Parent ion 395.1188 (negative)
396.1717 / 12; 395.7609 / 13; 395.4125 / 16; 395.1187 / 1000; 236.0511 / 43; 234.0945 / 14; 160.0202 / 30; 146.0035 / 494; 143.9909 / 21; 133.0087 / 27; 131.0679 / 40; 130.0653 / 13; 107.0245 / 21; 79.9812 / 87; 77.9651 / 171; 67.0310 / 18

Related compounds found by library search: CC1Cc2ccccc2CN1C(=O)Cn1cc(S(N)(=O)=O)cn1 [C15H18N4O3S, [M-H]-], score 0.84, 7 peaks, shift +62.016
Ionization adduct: [M-H]-
Formulas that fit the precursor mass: C10H25ClN4O10 (+0.4 ppm), C20H20N4O3S (+1.2 ppm), C16H28O7S2 (-4.0 ppm), C14H22F2N4O5S (-4.6 ppm), C13H17FN10O2S (+5.1 ppm); 168 CHNOPSFCl formulas within 10 ppm
What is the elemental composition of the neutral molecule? C20H20N4O3S
Enter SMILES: NS(=O)(=O)c1cnn(CC(=O)N2CCc3ccccc3C2c2ccccc2)c1
Which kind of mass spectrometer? Bruker timsTOF Pro 2
Which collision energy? 20/40/60 eV combined
Collision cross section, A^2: 205.8
